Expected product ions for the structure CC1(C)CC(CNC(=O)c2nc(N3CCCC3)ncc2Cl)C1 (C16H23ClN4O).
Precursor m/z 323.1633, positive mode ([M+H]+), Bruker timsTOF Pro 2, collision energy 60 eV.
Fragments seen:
**s [30-100%]** 140.001 182.049
**m [5-30%]** 85.980 112.991 128.002 153.022
**w [0-5%]** 87.996 100.991 139.006 142.017
Ion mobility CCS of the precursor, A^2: 181.8
